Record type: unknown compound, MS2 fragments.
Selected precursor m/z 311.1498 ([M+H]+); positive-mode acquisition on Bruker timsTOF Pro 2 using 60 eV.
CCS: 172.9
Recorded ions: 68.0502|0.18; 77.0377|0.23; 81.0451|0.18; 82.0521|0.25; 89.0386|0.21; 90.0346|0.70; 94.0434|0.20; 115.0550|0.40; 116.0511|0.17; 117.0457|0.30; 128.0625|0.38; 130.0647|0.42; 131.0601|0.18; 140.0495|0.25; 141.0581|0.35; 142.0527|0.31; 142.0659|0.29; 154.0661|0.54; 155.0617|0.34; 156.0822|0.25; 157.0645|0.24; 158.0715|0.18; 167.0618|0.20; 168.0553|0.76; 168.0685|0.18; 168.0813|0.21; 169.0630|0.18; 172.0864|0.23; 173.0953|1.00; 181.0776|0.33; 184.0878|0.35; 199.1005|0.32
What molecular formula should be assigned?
C17H18N4O2
What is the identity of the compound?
[5-({[3-(3-cyclopropyl-1H-1,2,4-triazol-5-yl)phenyl]amino}methyl)furan-2-yl]methanol
SMILES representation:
c1(NCc2ccc(CO)o2)cccc(-c2nc(C3CC3)n[nH]2)c1
